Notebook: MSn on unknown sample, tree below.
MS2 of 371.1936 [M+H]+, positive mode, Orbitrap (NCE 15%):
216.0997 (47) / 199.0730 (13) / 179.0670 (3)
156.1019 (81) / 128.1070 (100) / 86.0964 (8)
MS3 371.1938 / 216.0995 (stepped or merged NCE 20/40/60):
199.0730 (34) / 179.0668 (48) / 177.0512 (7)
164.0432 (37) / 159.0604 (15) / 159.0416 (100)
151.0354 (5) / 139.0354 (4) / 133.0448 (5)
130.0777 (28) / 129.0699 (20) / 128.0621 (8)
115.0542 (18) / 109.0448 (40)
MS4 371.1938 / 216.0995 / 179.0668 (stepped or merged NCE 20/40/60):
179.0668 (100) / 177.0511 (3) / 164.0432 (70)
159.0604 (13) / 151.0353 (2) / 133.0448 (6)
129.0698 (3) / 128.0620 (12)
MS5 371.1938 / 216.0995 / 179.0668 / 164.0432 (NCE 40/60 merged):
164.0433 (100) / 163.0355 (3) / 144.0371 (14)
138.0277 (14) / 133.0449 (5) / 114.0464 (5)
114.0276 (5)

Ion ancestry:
C19H26F3N2O2+, minus C8H13NO2 gives C11H13F3N+, minus FH4N gives C11H9F2+, minus CH3 gives C10H6F2+
Top-ranked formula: C19H25F3N2O2
Candidate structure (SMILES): CCC(C)C(NC(C)=O)C(=O)NC1CC(c2ccc(C(F)(F)F)cc2)C1
